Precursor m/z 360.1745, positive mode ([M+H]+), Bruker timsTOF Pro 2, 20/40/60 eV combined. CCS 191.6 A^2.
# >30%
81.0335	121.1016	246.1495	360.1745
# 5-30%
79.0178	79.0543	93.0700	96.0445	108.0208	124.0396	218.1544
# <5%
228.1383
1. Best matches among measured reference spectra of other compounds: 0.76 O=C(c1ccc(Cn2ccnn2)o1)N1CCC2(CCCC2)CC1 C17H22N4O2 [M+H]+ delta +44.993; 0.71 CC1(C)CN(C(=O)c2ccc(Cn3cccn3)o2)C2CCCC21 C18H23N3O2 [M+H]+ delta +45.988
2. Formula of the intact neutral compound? C19H25N3O2S
3. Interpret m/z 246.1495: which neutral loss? C4H6N2S
4. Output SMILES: CC(NC(=O)c1ccc(CSc2nccn2C)o1)C1CC2CCC1C2
5. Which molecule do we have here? N-(1-{bicyclo[2.2.1]heptan-2-yl}ethyl)-5-{[(1-methyl-1H-imidazol-2-yl)sulfanyl]methyl}furan-2-carboxamide
